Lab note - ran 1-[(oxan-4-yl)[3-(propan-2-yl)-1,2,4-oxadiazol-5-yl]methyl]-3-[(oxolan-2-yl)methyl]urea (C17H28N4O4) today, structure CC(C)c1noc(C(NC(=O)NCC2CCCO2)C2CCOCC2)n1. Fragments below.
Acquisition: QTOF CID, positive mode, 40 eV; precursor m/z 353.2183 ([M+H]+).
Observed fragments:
S 30-100%:
114.0921	97.0655
M 5-30%:
113.0716	102.0920	85.0655	79.0551
W 0-5%:
128.0710	100.0764	96.0813	84.0816	83.0499	67.0551
Ion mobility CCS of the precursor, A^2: 186.0
